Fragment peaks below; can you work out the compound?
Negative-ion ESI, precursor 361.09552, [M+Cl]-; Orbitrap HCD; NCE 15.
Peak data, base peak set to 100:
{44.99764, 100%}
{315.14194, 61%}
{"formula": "C18H18N2O4", "name": "1-(2,2-di(furan-2-yl)ethyl)-3-(3-methoxyphenyl)urea", "smiles": "COc1cccc(NC(=O)NCC(c2ccco2)c2ccco2)c1"}
